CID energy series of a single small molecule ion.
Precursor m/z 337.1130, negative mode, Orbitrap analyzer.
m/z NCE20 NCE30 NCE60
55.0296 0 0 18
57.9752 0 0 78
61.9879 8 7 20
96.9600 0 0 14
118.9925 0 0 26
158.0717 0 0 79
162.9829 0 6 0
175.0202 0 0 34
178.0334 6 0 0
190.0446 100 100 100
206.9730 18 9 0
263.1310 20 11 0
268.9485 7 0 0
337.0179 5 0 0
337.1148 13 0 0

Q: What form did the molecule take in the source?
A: [M-H]-
Q: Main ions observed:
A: 190.0446 C9H8N3S-, 158.0717 C9H8N3-, 57.9752 CNS-
Q: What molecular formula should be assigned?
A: C18H18N4OS
Q: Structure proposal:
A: Cc1ccc(NC(=O)CSc2nnc(-c3ccccc3)n2C)cc1
